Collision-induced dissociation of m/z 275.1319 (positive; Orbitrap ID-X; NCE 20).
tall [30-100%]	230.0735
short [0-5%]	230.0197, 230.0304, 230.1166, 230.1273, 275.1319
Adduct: [M+H]+
Neutral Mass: 274.1237
Formula: C16H19ClN2
Fragments: 230.0735 C14H13ClN+
Smiles: c1cc(C(CCN(C)C)c2ccccn2)ccc1Cl
Name: Dexchlorpheniramine
